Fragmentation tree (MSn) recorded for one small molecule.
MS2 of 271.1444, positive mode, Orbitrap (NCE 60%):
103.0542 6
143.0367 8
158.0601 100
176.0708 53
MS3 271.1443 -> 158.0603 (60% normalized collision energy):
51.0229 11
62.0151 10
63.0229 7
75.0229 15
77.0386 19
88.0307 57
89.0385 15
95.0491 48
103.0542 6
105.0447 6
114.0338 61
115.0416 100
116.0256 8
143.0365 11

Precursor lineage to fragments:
C16H19N2O2+ -(C6H11NO)-> C10H8NO+
What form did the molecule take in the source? [M+H]+
Which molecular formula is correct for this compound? C16H18N2O2
Proposed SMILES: COc1ccc2nc(C(=O)N3CCCCC3)ccc2c1
